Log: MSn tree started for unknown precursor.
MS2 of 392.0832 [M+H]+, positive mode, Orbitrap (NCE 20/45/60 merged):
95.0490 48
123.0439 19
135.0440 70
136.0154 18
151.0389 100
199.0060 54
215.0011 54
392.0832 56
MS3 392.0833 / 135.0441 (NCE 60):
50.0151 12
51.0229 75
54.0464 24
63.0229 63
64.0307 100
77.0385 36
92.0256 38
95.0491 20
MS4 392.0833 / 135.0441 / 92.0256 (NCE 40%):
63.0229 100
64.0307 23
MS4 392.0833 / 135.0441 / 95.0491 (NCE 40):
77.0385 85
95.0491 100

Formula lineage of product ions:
C15H22NO7S2+, minus C7H15NO5S2 gives C8H7O2+, minus C2H3O gives C6H4O+
C15H22NO7S2+, minus C7H15NO5S2 gives C8H7O2+, minus C2O gives C6H7O+
formula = C15H21NO7S2
smiles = c1c(S(=O)(=O)N2CCCC(S(C)(=O)=O)CC2)ccc(OC)c1C(=O)O
